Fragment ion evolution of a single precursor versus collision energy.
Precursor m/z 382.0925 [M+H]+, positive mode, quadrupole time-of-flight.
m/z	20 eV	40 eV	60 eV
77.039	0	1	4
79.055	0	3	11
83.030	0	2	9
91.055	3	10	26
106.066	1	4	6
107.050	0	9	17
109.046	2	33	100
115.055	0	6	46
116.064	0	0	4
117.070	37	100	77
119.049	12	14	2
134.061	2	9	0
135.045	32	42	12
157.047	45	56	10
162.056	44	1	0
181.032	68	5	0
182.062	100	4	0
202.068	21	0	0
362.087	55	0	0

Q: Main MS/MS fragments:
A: 362.087 C18H17FNO4S+, 181.032 C9H9O2S+, 157.047 C8H7F2O+, 135.045 C8H7O2+, 119.049 C8H7O+, 117.070 C9H9+, 79.055 C6H7+
Q: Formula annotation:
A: C18H17F2NO4S
Q: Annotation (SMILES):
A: O=C(Cc1ccccc1OC(F)F)NC1CS(=O)(=O)Cc2ccccc21
